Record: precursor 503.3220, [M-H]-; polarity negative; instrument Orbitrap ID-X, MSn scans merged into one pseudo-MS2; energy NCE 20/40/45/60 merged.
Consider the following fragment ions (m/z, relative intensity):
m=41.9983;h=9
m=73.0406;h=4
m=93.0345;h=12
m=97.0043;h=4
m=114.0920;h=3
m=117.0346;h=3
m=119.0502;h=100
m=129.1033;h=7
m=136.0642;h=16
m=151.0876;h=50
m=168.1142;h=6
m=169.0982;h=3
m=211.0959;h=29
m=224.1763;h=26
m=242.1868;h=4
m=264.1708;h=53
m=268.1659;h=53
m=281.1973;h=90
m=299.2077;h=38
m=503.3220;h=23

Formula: C27H44N4O5
Groups: amide, phenol, benzene ring
Smiles: CCCCCC(=O)NC(Cc1ccc(O)cc1)C(=O)NC(C(=O)NCCCCCC(N)=O)C(C)CC
Name: dihexa
